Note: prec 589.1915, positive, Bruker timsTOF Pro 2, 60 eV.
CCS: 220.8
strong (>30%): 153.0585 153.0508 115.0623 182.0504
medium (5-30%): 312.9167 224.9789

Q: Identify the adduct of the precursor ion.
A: [2M+H]+
Q: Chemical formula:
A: C13H12F2N4O2
Q: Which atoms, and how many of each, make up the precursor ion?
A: C26H25F4N8O4+
Q: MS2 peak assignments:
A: 153.0508 C9H7F2+, 115.0623 C3H7N4O+
Q: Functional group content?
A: amide, benzene ring, aryl fluoride
Q: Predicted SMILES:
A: O=C(NCc1n[nH]c(=O)[nH]1)C1CC1c1ccc(F)c(F)c1
